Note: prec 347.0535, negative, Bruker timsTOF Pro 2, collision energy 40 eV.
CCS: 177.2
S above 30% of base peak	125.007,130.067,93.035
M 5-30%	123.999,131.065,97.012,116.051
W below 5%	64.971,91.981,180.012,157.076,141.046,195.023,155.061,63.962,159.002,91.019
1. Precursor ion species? [M-H]-
2. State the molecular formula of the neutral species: C16H16N2O3S2
3. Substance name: N-[2-(benzenesulfinyl)ethyl]-4-cyano-2-methylbenzene-1-sulfonamide
4. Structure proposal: Cc1cc(C#N)ccc1S(=O)(=O)NCCS(=O)c1ccccc1
